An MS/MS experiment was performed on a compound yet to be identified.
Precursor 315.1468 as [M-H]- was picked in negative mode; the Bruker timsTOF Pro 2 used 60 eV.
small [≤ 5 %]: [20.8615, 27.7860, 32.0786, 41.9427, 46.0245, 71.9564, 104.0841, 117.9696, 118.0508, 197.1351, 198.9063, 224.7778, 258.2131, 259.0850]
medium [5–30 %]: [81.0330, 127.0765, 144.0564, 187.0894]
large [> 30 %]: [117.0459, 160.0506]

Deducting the [M-H]- adduct from the precursor gives 315.1468 + 1.0073 = 316.1541 Da.
Q: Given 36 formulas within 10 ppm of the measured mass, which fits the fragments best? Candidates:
C16H20N4O3 +1.7 ppm, 94%
C14H25N2O4P -3.5 ppm, 94%
C10H21N8O2P +5.0 ppm, 93%
C9H17FN10O2 +6.6 ppm, 94%
Fragment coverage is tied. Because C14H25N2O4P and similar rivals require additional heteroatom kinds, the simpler C16H20N4O3 is chosen (+1.7 ppm; RDBE 9).
With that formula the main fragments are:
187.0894 C11H11N2O-, loss of C5H8N2O2
144.0564 C8H6N3-, loss of C8H13NO3
127.0765 C7H11O2-, loss of C9H8N4O
Matched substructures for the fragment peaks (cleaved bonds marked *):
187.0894 *c1ccnc(C(=O)NC(*)(C)C(C)C)c1
144.0564 *c1cc(-n2cccn2)ccn1
127.0765 *C(C)(CC(=O)O)C(C)C
Everything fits 3,4-dimethyl-3-{[4-(1H-pyrazol-1-yl)pyridin-2-yl]formamido}pentanoic acid, C16H20N4O3, SMILES C(C)(CC(=O)O)(NC(=O)c1cc(-n2cccn2)ccn1)C(C)C.
